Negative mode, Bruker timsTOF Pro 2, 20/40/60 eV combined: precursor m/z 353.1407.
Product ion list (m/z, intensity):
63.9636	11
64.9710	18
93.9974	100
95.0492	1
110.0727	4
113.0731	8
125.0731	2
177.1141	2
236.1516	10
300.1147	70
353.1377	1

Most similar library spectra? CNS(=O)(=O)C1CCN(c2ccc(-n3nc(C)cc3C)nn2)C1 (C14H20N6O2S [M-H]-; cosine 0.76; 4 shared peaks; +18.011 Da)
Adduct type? [M-H]-
Monoisotopic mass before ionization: 354.1474
Provide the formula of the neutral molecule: C14H22N6O3S
Deduce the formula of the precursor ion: C14H21N6O3S-
Formula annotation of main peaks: 300.1147 C11H18N5O3S-, 113.0731 C5H9N2O-, 110.0727 C5H8N3-, 93.9974 CH4NO2S-, 64.9710 HO2S-, 63.9636 O2S-
Which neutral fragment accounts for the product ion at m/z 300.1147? C3H3N
Structural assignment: Cc1cc(N2CCCC(NS(=O)(=O)N(C)CCC#N)C2=O)n(C)n1
